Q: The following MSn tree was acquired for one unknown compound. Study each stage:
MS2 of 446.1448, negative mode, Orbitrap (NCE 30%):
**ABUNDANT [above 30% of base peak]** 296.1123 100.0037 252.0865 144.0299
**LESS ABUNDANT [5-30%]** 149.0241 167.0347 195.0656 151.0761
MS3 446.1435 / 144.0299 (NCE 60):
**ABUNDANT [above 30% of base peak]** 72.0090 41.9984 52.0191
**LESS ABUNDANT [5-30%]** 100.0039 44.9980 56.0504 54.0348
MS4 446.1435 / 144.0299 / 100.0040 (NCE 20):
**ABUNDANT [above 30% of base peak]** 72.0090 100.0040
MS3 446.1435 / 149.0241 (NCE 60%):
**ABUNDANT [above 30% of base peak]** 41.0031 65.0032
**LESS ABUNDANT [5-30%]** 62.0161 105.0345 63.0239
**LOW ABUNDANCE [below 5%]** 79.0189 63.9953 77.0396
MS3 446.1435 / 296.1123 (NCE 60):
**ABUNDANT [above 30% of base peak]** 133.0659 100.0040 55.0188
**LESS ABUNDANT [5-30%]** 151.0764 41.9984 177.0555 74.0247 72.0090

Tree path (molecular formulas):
C22H24NO9-, minus C17H18O5 gives C5H6NO4-, minus C2H4O gives C3H2NO3-
C22H24NO9-, minus C14H19NO6 gives C8H5O3-
adduct	[M-H]-
formula	C22H25NO9
smiles	Cc1cc(OC(=O)c2c(C)c(C)c(O)c(C)c2O)cc(O)c1C(=O)NC(C(=O)O)C(C)O
name	2-[[4-(2,4-dihydroxy-3,5,6-trimethylbenzoyl)oxy-2-hydroxy-6-methylbenzoyl]amino]-3-hydroxybutanoic acid
